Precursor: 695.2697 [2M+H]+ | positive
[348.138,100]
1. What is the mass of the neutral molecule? 347.1304
2. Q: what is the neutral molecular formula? C17H21N3O3S
3. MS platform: Bruker timsTOF Pro 2
4. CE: 40 eV
5. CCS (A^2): 278.0
